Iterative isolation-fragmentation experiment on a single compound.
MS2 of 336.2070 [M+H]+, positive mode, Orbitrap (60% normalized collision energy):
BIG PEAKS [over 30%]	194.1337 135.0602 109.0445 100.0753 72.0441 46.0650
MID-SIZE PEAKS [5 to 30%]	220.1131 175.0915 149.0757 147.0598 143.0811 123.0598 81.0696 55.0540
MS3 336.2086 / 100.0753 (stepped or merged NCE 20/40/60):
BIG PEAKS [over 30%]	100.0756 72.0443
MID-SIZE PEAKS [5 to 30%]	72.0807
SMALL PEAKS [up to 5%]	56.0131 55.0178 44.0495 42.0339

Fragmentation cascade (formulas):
C18H27FN3O2+, minus C13H17FN2O gives C5H10NO+
FORMULA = C18H26FN3O2
SMILES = CN(C)C(=O)CCNC(=O)N1CCC(Cc2cccc(F)c2)CC1
